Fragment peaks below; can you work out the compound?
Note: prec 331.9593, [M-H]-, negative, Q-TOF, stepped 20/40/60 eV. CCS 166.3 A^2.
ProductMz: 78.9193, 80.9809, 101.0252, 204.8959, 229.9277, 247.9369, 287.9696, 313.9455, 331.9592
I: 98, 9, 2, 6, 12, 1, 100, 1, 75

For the [M-H]- case the neutral comes to 331.9593 + 1.0073 = 332.9666 Da.
Elemental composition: C11H12BrNO4S, -1.4 ppm, RDBE 6.
Here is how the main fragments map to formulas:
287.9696 C10H11BrNO2S-, loss of carbon dioxide (CO2)
229.9277 C7H5BrNOS-, loss of C4H6O3
80.9809 C4HS-, loss of C7H10BrNO4
78.9193 Br-, loss of C11H11NO4S; bromide
Confirmed: O=C(O)CC1COCCN1C(=O)c1csc(Br)c1 (C11H12BrNO4S).
